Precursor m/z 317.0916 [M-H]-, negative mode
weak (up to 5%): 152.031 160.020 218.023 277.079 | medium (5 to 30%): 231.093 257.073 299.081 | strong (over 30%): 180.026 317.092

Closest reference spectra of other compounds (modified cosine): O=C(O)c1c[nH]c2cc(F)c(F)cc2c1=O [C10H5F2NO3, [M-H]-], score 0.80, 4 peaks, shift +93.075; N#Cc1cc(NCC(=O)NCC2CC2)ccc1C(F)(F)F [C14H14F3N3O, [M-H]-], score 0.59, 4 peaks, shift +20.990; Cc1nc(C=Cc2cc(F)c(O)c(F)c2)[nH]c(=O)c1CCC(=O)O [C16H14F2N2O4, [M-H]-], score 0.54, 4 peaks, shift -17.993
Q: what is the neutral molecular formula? C14H14F4N2O2
What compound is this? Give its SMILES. O=C1CCCC(C(=O)NCc2ccc(F)cc2C(F)(F)F)N1
Instrument: Orbitrap ID-X
Collision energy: NCE 20
